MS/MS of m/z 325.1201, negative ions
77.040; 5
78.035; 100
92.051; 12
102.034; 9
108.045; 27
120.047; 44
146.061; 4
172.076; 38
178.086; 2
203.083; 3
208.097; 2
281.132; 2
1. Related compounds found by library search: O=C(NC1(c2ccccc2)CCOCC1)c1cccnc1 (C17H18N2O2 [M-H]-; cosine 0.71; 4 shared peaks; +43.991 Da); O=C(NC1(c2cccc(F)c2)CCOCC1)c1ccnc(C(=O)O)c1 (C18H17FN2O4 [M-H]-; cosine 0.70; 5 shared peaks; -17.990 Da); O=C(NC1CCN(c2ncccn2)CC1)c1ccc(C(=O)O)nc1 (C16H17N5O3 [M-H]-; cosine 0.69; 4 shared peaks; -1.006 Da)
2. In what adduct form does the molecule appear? [M-H]-
3. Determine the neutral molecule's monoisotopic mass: 326.1267
4. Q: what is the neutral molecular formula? C18H18N2O4
5. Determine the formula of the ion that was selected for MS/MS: C18H17N2O4-
6. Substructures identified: carboxylic acid, amide, benzene ring, pyridine
7. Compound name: 3-{[(2R,3S)-2-(pyridin-4-yl)oxan-3-yl]carbamoyl}benzoic acid
8. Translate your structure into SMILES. O=C(O)c1cccc(C(=O)NC2CCCOC2c2ccncc2)c1
9. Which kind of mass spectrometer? Bruker timsTOF Pro 2
10. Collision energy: 40 eV
11. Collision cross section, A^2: 186.8
